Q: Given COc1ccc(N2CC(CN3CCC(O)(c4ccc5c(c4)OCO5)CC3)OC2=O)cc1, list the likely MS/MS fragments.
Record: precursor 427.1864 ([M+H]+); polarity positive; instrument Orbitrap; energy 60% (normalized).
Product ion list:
- INTENSE (above 30% of base peak): 150.091 [C9H12NO+],70.065 [C4H8N+],44.049 [C2H6N+]
- MODERATE (5-30%): 147.044 [C9H7O2+],145.065 [C10H9O+],136.076 [C8H10NO+],117.070 [C9H9+],96.081 [C6H10N+]
